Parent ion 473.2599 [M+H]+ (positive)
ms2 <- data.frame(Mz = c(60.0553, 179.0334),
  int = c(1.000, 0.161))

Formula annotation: C21H36N4O8. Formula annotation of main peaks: 60.0553 CH6N3+. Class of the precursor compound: Fatty Acyls / Fatty acid esters. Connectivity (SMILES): CCCCCCCC(=O)OCC(O)C(OC)C1OC(C(=O)O)=CC(N=C(N)N)C1NC(C)=O. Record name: Laninamivir octanoate. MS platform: Orbitrap ID-X. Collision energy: NCE 30%.
